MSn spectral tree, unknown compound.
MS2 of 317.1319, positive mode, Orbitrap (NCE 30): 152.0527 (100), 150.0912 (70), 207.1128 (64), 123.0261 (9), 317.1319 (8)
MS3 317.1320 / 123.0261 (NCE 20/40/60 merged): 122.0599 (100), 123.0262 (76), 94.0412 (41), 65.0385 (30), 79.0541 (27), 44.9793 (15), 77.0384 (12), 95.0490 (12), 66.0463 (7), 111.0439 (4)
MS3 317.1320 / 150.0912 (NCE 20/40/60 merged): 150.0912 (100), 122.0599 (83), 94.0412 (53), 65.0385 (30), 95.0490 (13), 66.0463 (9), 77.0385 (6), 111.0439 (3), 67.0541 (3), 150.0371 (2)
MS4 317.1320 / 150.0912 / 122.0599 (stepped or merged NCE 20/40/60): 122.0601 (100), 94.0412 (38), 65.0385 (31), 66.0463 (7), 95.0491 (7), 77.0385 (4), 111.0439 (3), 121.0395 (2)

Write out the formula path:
C17H21N2O2S+, minus C10H14N2O2 gives C7H7S+
C17H21N2O2S+, minus C8H9NOS gives C9H12NO+, minus C2H4 gives C7H8NO+
Question: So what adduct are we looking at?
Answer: [M+H]+
Question: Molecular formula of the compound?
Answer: C17H20N2O2S
Question: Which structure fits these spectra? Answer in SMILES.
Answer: C1CN(CC(=O)Nc2ccc(OCC)cc2)Cc2ccsc21
